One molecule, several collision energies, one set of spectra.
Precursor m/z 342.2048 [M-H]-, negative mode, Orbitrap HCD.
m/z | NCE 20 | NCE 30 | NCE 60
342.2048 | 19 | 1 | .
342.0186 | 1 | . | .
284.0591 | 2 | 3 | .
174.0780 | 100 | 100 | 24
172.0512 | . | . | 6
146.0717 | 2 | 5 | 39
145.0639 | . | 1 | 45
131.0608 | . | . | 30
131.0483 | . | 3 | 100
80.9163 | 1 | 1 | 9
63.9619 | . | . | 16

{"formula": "C17H25N7O", "smiles": "Cc1nnnn1-c1cccc(NC(=O)NCCN2CCC(C)CC2)c1"}
